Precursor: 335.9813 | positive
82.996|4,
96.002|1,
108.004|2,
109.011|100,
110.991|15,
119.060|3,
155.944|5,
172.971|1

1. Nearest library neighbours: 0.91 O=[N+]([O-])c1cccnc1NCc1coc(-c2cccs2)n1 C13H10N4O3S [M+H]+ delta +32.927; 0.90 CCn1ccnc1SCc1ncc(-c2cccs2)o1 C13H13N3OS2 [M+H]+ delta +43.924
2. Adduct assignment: [M+H]+
3. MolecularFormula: C13H10BrN3OS
4. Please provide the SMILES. Brc1cccnc1NCc1coc(-c2cccs2)n1
5. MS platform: Bruker timsTOF Pro 2
6. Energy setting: 60 eV
7. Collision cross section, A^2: 161.9
